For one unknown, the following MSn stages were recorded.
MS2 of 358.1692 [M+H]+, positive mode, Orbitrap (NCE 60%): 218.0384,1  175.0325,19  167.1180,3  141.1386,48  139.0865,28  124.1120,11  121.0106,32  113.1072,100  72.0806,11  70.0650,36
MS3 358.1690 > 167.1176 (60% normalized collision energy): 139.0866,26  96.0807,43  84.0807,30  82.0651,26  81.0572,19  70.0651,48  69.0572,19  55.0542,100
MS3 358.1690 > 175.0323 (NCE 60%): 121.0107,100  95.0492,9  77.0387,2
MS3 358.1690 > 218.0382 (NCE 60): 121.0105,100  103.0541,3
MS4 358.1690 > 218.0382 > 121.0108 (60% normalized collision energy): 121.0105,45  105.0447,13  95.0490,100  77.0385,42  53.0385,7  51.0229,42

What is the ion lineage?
C18H24N5OS+ -(C9H9N3S)-> C9H15N2O+
C18H24N5OS+ -(C9H17N3O)-> C9H7N2S+
C18H24N5OS+ -(C8H16N2)-> C10H8N3OS+
1. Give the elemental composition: C18H23N5OS
2. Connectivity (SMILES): N1(C2CCN(C(=O)NCc3nnc(-c4ccccc4)s3)C2)CCCC1
